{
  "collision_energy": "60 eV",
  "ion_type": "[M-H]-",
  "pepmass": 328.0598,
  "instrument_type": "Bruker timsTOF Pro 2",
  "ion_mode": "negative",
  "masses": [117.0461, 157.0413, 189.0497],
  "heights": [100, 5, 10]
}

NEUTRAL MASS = 329.0657
CANDIDATE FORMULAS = C13H13F6NS (-0.6 ppm), C16H15N3OS2 (+4.3 ppm), C8H16F4NO6P (+5.9 ppm); 83 CHNOPSFCl formulas within 10 ppm
FORMULA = C16H15N3OS2
FRAGMENTS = 189.0497 C10H9N2S-
SMILES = c1(-c2nc(C)cs2)ccc(NC(=O)CCc2nccs2)cc1
